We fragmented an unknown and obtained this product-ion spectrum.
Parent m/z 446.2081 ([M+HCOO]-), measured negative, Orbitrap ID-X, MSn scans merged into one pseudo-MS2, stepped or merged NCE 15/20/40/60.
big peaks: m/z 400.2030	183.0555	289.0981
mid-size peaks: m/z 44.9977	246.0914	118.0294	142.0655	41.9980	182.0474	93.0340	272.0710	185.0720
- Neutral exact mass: 401.2103
- Parent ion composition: C26H28N3O4-
- Major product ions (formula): 400.2030 C25H26N3O2-, 289.0981 C18H13N2O2-, 183.0555 C11H7N2O-
- Looking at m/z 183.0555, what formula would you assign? C11H7N2O-
- Losses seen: CH2O2 (formic acid from the adduct) to 400.2030
- Fingerprint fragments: 41.9980 = cyanate
- Give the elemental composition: C25H27N3O2
- How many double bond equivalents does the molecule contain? 14
- Functional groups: amide, tertiary amine, benzene ring, pyridine, piperidine
- Annotated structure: c1(C)nc2ccccc2cc1C(=O)NC1CC2(CCN(C)CC2)Oc2ccccc21
